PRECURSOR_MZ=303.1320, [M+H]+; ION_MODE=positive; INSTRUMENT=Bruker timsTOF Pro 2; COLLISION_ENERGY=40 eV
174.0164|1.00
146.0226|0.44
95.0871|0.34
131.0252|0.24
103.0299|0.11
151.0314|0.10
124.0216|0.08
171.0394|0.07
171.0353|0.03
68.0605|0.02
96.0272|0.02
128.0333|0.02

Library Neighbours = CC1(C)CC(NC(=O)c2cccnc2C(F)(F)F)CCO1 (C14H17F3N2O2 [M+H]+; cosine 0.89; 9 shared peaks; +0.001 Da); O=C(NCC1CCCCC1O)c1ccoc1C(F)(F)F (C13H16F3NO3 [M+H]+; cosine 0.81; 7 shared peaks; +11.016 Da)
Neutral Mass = 302.1242
Candidate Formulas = C14H17F3N2O2 (+1.7 ppm), C11H18F4N2O3 (-2.1 ppm), C9H18ClF3N6 (+4.5 ppm), C10H24FN2O3PS (+5.9 ppm), C9H18N8O2S (-8.7 ppm); 38 CHNOPSFCl formulas within 10 ppm
Formula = C14H17F3N2O2
Rdbe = 6
Smiles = O=C(NCC(O)C1CCCC1)c1cccnc1C(F)(F)F
